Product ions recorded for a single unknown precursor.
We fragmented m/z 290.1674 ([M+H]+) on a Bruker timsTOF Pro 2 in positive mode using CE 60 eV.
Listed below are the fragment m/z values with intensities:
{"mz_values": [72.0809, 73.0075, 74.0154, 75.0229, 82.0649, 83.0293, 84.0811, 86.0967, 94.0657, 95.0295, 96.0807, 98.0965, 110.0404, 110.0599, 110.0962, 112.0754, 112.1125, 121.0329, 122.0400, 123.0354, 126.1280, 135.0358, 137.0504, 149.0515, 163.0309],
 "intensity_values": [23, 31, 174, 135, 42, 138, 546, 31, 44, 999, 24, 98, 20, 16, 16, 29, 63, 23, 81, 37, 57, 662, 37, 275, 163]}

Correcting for [M+H]+, the parent compound comes out at 290.1674 - 1.0073 = 289.1601 Da.
With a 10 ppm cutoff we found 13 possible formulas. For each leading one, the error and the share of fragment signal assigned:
C14H25FNO2P -2.0 ppm, 63%
C16H20FN3O +3.7 ppm, 100%
C9H17F2N9 +9.1 ppm, 70%
The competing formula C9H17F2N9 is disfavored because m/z 163.0309, explained by C16H20FN3O as C8H4FN2O+, is not a subformula ion of it.
Most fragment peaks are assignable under C16H20FN3O, so it is kept (+3.7 ppm, RDBE 8).
Sub-formulas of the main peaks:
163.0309 C8H4FN2O+, loss of C8H17N
149.0515 C8H6FN2+, loss of C8H15NO
135.0358 C7H4FN2+, loss of C9H17NO
95.0295 C6H4F+, loss of C10H17N3O
84.0811 C5H10N+, loss of C11H11FN2O; tetrahydropyridinium (piperidine type)
Bond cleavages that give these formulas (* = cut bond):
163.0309 *c1nc(-c2ccc(F)cc2)no1
95.0295 *c1ccc(F)cc1
Annotated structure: 3-[3-(4-fluorophenyl)-1,2,4-oxadiazol-5-yl]-1-propylpiperidine (C16H20FN3O), CCCN1CCCC(c2nc(-c3ccc(F)cc3)no2)C1
